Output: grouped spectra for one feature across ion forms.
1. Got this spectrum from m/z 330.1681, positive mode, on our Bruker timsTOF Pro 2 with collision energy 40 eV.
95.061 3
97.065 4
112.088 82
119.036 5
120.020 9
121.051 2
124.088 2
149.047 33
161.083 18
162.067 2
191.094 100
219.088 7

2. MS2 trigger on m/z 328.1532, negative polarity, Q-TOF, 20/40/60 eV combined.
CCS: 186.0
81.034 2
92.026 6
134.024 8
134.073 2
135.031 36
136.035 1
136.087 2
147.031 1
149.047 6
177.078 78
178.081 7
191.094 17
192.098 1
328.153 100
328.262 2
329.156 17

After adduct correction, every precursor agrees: 329.1608 from 330.1681 as [M+H]+, 329.1605 from 328.1532 as [M-H]-.
{"formula": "C15H19N7O2", "fragments": "from the [M-H]- precursor, 191.094 C9H11N4O-, 177.078 C8H9N4O-, 149.047 C6H5N4O-, 135.031 C5H3N4O-, 92.026 C4H2N3-", "smiles": "Cc1cc(NC(=O)Cn2cnc3c(cnn3C(C)C)c2=O)n(C)n1"}
